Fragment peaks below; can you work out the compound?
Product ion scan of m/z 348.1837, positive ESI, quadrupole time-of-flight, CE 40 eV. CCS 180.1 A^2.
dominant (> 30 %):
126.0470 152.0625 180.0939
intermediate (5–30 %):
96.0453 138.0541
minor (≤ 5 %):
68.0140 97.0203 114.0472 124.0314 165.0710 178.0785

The [M+H]+ assignment implies a neutral mass of 348.1837 - 1.0073 = 347.1764 Da.
formula_candidates=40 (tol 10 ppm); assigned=C17H22FN5O2; error=+1.9 ppm; rdbe=9
Fragment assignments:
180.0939 C9H11FN3+, loss of C8H12N2O2
152.0625 C7H7FN3+, loss of C10H16N2O2
138.0541 C7H8NO2+, loss of C10H15FN4
126.0470 C5H5FN3+, loss of C12H18N2O2
124.0314 C5H3FN3+, loss of C12H20N2O2
114.0472 C4H5FN3+, loss of C13H18N2O2
Assign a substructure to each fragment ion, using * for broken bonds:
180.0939 *C1CCCN(c2ncc(F)cn2)C1
138.0541 *C(=O)c1c(CC)noc1C
114.0472 *N(*)c1ncc(F)cn1
What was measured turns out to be c1(CC)noc(C)c1C(=O)N(C)C1CCCN(c2ncc(F)cn2)C1, i.e. C17H22FN5O2.
